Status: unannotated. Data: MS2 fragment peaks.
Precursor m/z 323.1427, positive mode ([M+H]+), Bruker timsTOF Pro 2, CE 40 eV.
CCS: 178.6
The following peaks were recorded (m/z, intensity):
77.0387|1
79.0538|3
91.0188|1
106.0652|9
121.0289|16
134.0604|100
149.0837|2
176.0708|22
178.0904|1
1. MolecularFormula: C16H22N2O3S
2. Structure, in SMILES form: C(C)(=O)N(C)c1ccc(C(=O)N2CC(C)S(=O)C(C)C2)cc1
